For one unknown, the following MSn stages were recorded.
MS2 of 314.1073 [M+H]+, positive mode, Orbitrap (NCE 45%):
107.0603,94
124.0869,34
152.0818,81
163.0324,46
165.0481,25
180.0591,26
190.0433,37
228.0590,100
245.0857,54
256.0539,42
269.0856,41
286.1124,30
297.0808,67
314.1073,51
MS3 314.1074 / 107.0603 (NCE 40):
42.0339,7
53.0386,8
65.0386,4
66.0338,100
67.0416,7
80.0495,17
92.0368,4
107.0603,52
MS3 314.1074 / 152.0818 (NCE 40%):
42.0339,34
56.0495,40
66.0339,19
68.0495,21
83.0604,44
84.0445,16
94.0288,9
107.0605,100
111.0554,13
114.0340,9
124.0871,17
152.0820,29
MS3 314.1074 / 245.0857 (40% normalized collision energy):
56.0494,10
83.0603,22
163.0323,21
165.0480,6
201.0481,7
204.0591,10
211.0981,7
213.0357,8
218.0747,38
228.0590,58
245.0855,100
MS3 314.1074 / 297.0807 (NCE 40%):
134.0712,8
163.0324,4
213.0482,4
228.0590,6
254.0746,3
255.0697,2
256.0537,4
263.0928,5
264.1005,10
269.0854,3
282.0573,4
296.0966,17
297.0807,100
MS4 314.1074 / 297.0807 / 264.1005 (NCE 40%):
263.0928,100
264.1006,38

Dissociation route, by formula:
C15H16N5OS+, minus C9H9N3OS gives C6H7N2+
C15H16N5OS+, minus C8H6N2S gives C7H10N3O+
C15H16N5OS+, minus H3N gives C15H13N4OS+, minus HS gives C15H12N4O+
What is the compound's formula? C15H15N5OS. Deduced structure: Cc1nc2c(c(=O)[nH]1)CN(c1ncnc3sc(C)c(C)c13)C2.
